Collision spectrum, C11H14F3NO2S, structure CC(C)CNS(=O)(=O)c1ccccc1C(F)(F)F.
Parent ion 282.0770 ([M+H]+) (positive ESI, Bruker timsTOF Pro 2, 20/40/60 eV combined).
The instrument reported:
> 30 % at m/z 102.034 / 186.003 [C7H5FNO2S+] / 206.009 [C7H6F2NO2S+].
5–30 % at m/z 75.023 [C6H3+] / 95.030 / 130.041 / 145.027 [C7H4F3+] / 165.997 [C7H4NO2S+] / 208.989 [C7H4F3O2S+].
≤ 5 % at m/z 74.015 [C6H2+] / 76.019 / 120.045 / 125.021 / 226.015 [C7H7F3NO2S+].
CCS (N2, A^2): 152.0
